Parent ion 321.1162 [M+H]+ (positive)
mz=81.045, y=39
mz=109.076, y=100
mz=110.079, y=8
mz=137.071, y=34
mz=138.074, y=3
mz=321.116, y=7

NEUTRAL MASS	320.1085
FORMULA	C15H14F2N4O2
PRECURSOR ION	C15H15F2N4O2+
FRAGMENTS	137.071 C7H9N2O+; 109.076 C6H9N2+; 81.045 C4H5N2+
SMILES	CCn1ccc(CC(=O)N2CC(=O)Nc3cc(F)c(F)cc32)n1
INSTRUMENT	Bruker timsTOF Pro 2
COLLISION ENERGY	20/40/60 eV combined
CCS	174.5
